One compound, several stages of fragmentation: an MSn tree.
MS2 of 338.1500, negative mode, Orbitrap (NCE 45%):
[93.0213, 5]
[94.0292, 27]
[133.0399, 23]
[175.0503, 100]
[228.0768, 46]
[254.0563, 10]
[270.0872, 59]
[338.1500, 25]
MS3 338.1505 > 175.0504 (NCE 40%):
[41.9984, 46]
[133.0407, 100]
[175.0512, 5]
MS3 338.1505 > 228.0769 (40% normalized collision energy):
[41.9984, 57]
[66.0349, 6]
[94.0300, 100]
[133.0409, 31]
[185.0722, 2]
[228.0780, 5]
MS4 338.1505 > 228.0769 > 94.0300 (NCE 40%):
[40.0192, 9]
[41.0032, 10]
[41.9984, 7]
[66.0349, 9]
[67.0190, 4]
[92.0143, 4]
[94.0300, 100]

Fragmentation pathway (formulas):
C19H20N3O3- -(C10H13NO)-> C9H7N2O2-
C19H20N3O3- -(C7H10O)-> C12H10N3O2- -(C7H6N2O)-> C5H4NO-
adduct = [M-H]-
formula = C19H21N3O3
smiles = CC(=O)Nc1cccc(NC(=O)c2ccnc(OC3CCCC3)c2)c1
